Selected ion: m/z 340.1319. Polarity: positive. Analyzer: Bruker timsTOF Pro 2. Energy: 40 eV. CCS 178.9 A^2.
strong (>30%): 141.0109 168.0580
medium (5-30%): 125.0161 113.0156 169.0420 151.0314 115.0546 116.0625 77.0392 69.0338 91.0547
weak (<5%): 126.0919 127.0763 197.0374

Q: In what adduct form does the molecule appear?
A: [M+H]+
Q: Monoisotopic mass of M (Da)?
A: 339.1237
Q: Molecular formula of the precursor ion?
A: C17H23ClNO4+
Q: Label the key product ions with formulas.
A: 168.0580 C9H11ClN+, 141.0109 C7H6ClO+, 125.0161 C7H6Cl+
Q: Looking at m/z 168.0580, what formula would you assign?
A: C9H11ClN+
Q: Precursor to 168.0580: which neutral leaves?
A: C8H12O4
Q: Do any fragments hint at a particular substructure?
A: 125.0161 = chlorobenzyl; 77.0392 = phenyl
Q: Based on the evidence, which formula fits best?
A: C17H22ClNO4
Q: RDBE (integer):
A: 7
Q: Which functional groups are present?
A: carboxylic acid, amide, benzene ring, aryl chloride
Q: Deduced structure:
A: C(C)C(NC(=O)C1CCOC1CC)(C(=O)O)c1ccc(Cl)cc1
Q: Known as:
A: rac-2-(4-chlorophenyl)-2-{[(2R,3S)-2-ethyloxolan-3-yl]formamido}butanoic acid
